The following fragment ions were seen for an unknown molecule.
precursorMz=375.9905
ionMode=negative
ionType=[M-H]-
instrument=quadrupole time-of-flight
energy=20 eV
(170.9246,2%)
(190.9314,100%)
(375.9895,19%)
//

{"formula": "C16H10BrF2N3O", "smiles": "O=C(Nc1ccnn1-c1ccccc1)c1c(F)cc(Br)cc1F"}
